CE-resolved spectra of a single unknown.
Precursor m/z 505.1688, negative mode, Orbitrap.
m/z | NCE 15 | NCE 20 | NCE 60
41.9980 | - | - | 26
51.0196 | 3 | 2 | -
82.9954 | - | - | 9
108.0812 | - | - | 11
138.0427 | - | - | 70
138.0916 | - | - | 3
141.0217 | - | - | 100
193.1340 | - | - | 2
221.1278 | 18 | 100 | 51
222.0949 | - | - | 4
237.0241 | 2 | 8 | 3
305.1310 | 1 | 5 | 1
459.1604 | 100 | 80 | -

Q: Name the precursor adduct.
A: [M+HCOO]-
Q: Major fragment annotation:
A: 108.0812 C7H10N-; 41.9980 CNO-
Q: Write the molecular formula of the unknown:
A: C23H29ClN4O2S
Q: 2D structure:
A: Cc1ncc(Cl)cc1NCc1ccc(C(=O)NC(CC2CCCC2)C(=O)NC2CC2)s1
